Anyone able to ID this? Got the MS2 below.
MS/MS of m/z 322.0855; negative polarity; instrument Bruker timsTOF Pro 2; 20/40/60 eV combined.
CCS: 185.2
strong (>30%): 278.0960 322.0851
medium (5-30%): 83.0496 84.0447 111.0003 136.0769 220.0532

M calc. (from [M-H]-): 322.0855 + 1.0073 = 323.0928 Da
Of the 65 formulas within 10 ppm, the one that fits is C16H18ClNO4 (+1.1 ppm, RDBE 8).
Observed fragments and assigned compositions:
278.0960 C15H17ClNO2-, loss of carbon dioxide (CO2)
220.0532 C12H11ClNO-, loss of C4H6O3
136.0769 C8H10NO-, loss of C8H7ClO3
111.0003 C6H4Cl-, loss of C10H13NO4
83.0496 C5H7O-, loss of C11H10ClNO3
Which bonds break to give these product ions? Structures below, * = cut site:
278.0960 *C1CC1C(=O)NC1(c2ccc(Cl)cc2)CCOCC1
111.0003 *c1ccc(Cl)cc1
83.0496 *C1(*)CCOCC1
Result: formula C16H18ClNO4, SMILES O=C(O)C1CC1C(=O)NC1(c2ccc(Cl)cc2)CCOCC1
